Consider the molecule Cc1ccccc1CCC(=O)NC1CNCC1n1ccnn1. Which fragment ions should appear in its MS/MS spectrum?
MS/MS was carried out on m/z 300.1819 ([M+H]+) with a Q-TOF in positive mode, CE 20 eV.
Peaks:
<mzs>300.1825 154.1091 137.0826 126.1031 83.0610 68.0502 85.0767 119.0861 272.1762 105.0702 231.1495 164.1074 109.0765 97.0767 111.0669 147.0807</mzs>
<intensities>100 63 43 30 14 12 12 11 9 8 7 7 6 5 4 4</intensities>
<ann>"C16H22N5O+" "C6H12N5+" "C6H9N4+" "" "C4H7N2+" "C4H6N+" "C4H9N2+" "C9H11+" "" "C8H9+" "C14H19N2O+" "C10H14NO+" "C6H9N2+" "C5H9N2+" "C4H7N4+" "C10H11O+"</ann>
